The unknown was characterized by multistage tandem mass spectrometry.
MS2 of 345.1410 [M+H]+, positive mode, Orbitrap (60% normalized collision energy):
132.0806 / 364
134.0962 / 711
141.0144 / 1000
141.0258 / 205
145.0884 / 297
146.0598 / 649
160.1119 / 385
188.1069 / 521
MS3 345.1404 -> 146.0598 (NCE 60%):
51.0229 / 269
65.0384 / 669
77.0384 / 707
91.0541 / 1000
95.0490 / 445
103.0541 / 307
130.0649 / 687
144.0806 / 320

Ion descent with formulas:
C19H19F2N2O2+ -(C10H11F2NO)-> C9H8NO+
1. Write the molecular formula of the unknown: C19H18F2N2O2
2. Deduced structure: Cc1ccc(N2CCC(NC(=O)c3cc(F)cc(F)c3)C2=O)cc1C
